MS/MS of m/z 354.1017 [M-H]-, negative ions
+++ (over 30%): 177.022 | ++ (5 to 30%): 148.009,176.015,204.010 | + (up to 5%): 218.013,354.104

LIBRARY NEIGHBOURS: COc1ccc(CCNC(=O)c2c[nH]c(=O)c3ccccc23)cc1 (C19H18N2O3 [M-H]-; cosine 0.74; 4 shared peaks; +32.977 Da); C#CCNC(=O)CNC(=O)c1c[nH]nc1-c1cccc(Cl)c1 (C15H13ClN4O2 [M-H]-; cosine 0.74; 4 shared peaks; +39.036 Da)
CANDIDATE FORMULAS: C19H18ClN3O2 (+0.6 ppm), C14H18ClF4N3O (+4.3 ppm), C18H23Cl2NO2 (-4.5 ppm), C16H22ClN3O2S (-8.9 ppm); 85 CHNOPSFCl formulas within 10 ppm
FORMULA: C19H18ClN3O2
PRECURSOR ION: C19H17ClN3O2-
SMILES: COc1cccc(C(C)NC(=O)c2c[nH]nc2-c2ccc(Cl)cc2)c1
INSTRUMENT: Bruker timsTOF Pro 2
COLLISION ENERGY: 40 eV
CCS: 188.0
